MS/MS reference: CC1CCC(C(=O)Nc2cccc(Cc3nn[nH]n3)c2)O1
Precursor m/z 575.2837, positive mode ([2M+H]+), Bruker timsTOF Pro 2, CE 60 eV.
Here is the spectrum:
218.1187	16	C13H16NO2+
190.1234	100	C12H16NO+
176.0941	22	C8H10N5+
148.0884	9
134.0611	6	C8H8NO+
108.0817	89	C7H10N+
106.0663	14	C7H8N+
85.0655	88	C5H9O+
